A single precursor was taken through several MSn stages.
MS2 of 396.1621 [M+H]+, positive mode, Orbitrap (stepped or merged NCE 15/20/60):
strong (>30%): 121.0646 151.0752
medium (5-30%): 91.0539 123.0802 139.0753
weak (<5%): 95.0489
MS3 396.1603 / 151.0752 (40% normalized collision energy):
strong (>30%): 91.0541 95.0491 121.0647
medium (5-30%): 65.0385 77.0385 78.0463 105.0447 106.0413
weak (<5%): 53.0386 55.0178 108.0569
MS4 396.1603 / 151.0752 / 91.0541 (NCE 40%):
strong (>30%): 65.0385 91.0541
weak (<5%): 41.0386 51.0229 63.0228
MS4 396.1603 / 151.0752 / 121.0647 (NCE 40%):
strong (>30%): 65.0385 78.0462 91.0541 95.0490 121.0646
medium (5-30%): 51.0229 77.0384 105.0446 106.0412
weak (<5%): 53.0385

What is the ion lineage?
C23H23FNO4+, minus C14H12FNO2 gives C9H11O2+, minus C2H4O2 gives C7H7+
C23H23FNO4+, minus C14H12FNO2 gives C9H11O2+, minus CH2O gives C8H9O+
{"formula": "C23H22FNO4", "class": "Benzene and substituted derivatives / Diphenylethers", "smiles": "COc1ccc(OC)c(CN(C(C)=O)c2cc(F)ccc2Oc2ccccc2)c1"}
